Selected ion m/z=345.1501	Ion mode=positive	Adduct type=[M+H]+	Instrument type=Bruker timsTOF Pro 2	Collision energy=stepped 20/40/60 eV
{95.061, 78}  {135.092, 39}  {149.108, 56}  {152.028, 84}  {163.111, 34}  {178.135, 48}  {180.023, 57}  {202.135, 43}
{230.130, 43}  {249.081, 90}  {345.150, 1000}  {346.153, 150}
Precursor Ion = C16H21N6OS+
Formula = C16H20N6OS
Rdbe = 10
Smiles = Cc1cc(C2CCCN(Cc3cc(=O)n4nc(C)sc4n3)C2)n[nH]1
Name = 2-methyl-7-{[3-(5-methyl-1H-pyrazol-3-yl)piperidin-1-yl]methyl}-5H-[1,3,4]thiadiazolo[3,2-a]pyrimidin-5-one
